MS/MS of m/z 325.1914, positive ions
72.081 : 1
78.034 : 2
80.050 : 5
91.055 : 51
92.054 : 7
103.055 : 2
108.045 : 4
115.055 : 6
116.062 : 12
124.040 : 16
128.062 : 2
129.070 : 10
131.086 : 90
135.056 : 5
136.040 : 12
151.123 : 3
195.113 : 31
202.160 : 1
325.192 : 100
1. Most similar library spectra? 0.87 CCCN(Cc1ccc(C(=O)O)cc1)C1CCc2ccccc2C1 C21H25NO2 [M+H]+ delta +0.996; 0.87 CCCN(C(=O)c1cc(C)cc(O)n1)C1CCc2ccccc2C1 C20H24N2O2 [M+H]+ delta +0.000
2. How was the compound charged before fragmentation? [M+H]+
3. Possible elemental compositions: C20H24N2O2 (+1.1 ppm), C12H28N4O4S (+3.1 ppm), C12H29ClN6S (-6.7 ppm), C13H29N2O5P (+8.4 ppm), C12H25FN4O5 (+9.9 ppm); 28 CHNOPSFCl formulas within 10 ppm
4. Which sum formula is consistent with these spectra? C20H24N2O2
5. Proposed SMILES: CCCN(Cc1ncccc1C(=O)O)C1CCc2ccccc2C1
6. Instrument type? Bruker timsTOF Pro 2
7. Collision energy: 20/40/60 eV combined
8. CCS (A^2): 176.9
